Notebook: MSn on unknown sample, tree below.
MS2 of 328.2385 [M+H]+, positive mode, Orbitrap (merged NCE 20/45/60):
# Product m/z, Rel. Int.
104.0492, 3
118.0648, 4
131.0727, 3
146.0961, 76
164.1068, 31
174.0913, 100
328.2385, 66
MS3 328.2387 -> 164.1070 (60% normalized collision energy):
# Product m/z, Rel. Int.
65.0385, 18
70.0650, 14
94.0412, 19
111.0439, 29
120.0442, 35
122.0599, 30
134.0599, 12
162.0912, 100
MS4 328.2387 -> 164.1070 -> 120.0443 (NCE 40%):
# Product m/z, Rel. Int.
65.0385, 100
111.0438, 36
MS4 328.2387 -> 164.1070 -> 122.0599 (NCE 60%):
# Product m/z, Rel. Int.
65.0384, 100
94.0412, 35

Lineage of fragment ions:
C20H30N3O+ -(C10H16N2)-> C10H14NO+ -(C3H8)-> C7H6NO+
C20H30N3O+ -(C10H16N2)-> C10H14NO+ -(C3H6)-> C7H8NO+
From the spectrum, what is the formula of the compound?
C20H29N3O
Structure, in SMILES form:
O=C(c1cccc(N2CCCC2)c1)N1CCCC(C2CCNC2)C1
